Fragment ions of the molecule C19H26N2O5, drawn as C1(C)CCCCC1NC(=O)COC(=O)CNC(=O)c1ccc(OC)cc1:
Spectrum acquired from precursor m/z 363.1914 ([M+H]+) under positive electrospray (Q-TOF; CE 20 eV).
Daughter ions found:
135.045 100
164.071 6
172.133 7
192.066 68
363.192 6
CCS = 193.0
